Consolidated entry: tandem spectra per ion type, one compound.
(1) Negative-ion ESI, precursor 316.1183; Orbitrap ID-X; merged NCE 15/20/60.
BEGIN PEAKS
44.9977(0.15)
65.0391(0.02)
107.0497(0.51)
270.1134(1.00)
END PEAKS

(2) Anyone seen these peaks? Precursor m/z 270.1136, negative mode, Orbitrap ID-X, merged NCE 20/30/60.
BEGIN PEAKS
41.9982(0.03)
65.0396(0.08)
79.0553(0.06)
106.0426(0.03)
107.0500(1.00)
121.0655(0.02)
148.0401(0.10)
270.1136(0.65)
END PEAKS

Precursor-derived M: 271.1201 from 316.1183 as [M+HCOO]-, 271.1209 from 270.1136 as [M-H]-.
Formula: C16H17NO3
Fragments: from the [M-H]- precursor, 148.0401 C8H6NO2-; 107.0500 C7H7O-; 79.0553 C6H7-; 65.0396 C5H5-; 41.9982 CNO-
Smiles: COc1cccc(CNC(=O)Cc2cccc(O)c2)c1
